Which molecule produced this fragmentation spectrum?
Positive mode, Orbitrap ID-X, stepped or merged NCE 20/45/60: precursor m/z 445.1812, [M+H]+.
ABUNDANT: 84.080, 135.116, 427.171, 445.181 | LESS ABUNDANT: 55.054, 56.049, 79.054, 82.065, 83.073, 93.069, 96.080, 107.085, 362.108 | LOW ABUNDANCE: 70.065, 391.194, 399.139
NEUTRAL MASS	444.1735
PRECURSOR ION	C25H31Cl2N2O+
FRAGMENTS	427.171 C25H29Cl2N2+; 135.116 C10H15+; 84.080 C5H10N+
NEUTRAL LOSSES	H2O (water) to 427.171
DIAGNOSTIC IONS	84.080 = tetrahydropyridinium (piperidine type)
FORMULA	C25H30Cl2N2O
RDBE	11
GROUPS	alcohol, secondary amine, benzene ring, pyridine, piperidine, aryl chloride
SMILES	C1C2CC3CC(C2)CC1(c1cc(C(O)C2CCCCN2)c2cc(Cl)cc(Cl)c2n1)C3
